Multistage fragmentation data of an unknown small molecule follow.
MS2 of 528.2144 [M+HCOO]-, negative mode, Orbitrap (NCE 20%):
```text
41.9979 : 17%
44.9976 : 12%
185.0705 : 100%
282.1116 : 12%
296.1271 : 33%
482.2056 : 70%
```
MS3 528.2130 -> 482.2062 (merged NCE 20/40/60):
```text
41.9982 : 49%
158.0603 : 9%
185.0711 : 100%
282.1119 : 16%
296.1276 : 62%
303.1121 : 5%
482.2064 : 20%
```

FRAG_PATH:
C30H30N3O6- -(CH2O2)-> C29H28N3O4-
FORMULA	C29H29N3O4
CLASS	Organoheterocyclic compounds > Isoquinolines and derivatives > Isoquinolones and derivatives
SMILES	COc1ccc(C2C(C(=O)NCCc3c[nH]c4ccccc34)c3ccccc3C(=O)N2C)cc1OC
